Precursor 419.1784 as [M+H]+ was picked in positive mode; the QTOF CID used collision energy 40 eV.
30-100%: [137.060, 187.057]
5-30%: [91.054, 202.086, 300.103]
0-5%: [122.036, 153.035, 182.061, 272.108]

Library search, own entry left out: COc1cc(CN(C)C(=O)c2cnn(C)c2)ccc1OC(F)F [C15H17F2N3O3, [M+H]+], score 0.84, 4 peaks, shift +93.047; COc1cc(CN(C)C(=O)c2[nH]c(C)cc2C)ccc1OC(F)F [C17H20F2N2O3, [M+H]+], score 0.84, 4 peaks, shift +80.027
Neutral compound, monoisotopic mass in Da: 418.1704
Molecular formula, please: C22H24F2N2O4
Which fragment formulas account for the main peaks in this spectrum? 300.103 C17H15FNO3+, 202.086 C12H12NO2+, 187.057 C9H9F2O2+, 182.061 C9H9FNO2+, 137.060 C8H9O2+, 91.054 C7H7+
Peaks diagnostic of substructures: 91.054 = benzyl/tropylium
Calculate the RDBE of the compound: 11
Substructure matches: amide; lactam; methoxy; benzene ring
Give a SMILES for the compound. COc1cc(CN(C)C(=O)c2ccc(CN3CCCC3=O)cc2)ccc1OC(F)F
